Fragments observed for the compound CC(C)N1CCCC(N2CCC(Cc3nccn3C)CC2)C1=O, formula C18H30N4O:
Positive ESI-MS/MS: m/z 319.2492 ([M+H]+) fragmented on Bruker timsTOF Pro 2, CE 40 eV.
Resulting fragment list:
pk 163.123 100 "C10H15N2+" / pk 112.113 42 "C7H14N+" / pk 319.250 12 "C18H31N4O+" / pk 232.181 11 "C14H22N3+" / pk 221.165 7 "C13H21N2O+" / pk 136.113 7 "C9H14N+" / pk 70.066 5 "C4H8N+" / pk 96.068 4 "C5H8N2+" / pk 135.093 4 "C8H11N2+" / pk 109.077 3 "C6H9N2+" / pk 95.060 3 "C5H7N2+" / pk 114.128 2 "C7H16N+"
Ion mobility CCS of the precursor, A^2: 175.9
